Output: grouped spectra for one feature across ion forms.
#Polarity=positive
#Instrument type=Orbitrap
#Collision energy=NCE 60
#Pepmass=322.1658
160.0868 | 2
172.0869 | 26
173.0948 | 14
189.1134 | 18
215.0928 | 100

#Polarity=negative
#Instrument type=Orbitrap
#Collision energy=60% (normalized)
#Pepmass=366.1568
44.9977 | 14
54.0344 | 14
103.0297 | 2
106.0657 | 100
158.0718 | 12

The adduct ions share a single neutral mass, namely 321.1585 from 322.1658 as [M+H]+; 321.1586 from 366.1568 as [M+HCOO]-.
FORMULA	C18H19N5O
FRAGMENTS	from the [M+HCOO]- precursor, 158.0718 C9H8N3-; 106.0657 C7H8N-
SMILES	Cc1ccccc1NC(=O)NCc1cc(-c2ccncc2)nn1C
